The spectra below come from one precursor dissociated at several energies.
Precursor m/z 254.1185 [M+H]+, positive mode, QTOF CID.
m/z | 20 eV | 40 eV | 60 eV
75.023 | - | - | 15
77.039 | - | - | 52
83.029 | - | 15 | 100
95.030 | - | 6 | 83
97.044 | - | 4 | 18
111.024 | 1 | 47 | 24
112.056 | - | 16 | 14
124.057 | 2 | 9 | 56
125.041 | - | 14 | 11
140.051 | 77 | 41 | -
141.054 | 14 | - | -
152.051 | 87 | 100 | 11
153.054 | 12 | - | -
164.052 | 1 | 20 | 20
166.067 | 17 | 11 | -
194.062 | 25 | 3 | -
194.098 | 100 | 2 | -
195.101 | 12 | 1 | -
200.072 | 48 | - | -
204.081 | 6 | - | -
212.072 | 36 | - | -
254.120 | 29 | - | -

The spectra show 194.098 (C11H13FNO+) as the strongest signal at low energy, with 83.029 (C5H4F+) taking its place at high energy.
Anyone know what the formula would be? C13H16FNO3
Propose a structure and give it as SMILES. c1cc(NC(=O)COC)c(OCC2CC2)cc1F
